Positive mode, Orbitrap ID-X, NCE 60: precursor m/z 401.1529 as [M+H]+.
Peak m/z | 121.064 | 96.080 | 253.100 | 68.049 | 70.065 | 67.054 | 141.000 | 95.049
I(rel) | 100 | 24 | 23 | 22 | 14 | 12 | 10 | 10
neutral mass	400.1457
fragments	253.100 C12H17N2O2S+; 141.000 C6H5O2S+; 121.064 C8H9O+; 96.080 C6H10N+; 95.049 C6H7O+; 70.065 C4H8N+; 68.049 C4H6N+; 67.054 C5H7+
formula	C21H24N2O4S
rdbe	11
groups	amide, methoxy, sulfonamide, benzene ring, piperidine, pyrrolidine
smiles	COc1cccc(CC(=O)N2CC3CC2CC3NS(=O)(=O)c2ccccc2)c1
